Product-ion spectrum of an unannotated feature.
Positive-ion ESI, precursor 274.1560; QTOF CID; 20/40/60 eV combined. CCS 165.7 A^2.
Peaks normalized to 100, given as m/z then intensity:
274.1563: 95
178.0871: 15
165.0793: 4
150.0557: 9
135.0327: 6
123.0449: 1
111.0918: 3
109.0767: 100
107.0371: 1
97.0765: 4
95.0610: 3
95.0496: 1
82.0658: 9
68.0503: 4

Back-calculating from [M+H]+, 274.1560 - 1.0073 yields a neutral mass of 273.1487 Da.
Even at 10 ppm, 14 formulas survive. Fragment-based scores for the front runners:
C12H20FN3O3 -0.5 ppm, 77%
C8H19N9S +1.1 ppm, 76%
C15H19N3O2 +3.6 ppm, 92%
C12H23N3O2S -8.7 ppm, 77%
C8H16FN9O +9.3 ppm, 74%
C15H19N3O2 is favoured by the fragmentation data (+3.6 ppm; RDBE 8).
Product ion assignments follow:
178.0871 C10H12NO2+, loss of C5H8N2
165.0793 C9H11NO2+, loss of C6H9N2
150.0557 C8H8NO2+, loss of C7H12N2
135.0327 C7H5NO2+, loss of C8H15N2
109.0767 C6H9N2+, loss of C9H11NO2
97.0765 C5H9N2+, loss of C10H11NO2
95.0610 C5H7N2+, loss of C10H13NO2
Assigned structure COc1ccc2c(c1)N(Cc1cn(C)nc1C)CCO2; molecular formula C15H19N3O2.
